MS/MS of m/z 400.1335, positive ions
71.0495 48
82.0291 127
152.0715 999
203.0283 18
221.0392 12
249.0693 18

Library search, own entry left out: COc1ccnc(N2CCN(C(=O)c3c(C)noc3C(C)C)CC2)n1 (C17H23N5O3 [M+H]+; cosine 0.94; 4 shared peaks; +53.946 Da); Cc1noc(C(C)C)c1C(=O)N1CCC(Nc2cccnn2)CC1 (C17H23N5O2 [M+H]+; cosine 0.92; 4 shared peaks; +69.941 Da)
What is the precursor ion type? [M+H]+
Which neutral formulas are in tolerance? C20H18F5NO2 (+1.1 ppm), C20H21N3O4S (+2.4 ppm), C26H16F3N (+6.9 ppm); 147 CHNOPSFCl formulas within 10 ppm
Formula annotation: C20H21N3O4S
Main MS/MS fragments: 152.0715 C8H10NO2+; 82.0291 C4H4NO+
Propose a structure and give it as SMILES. CCOC(=O)c1sc(NC(=O)c2c(C)noc2C(C)C)nc1-c1ccccc1
Which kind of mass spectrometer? Bruker timsTOF Pro 2
Collision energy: 40 eV
CCS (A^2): 201.3
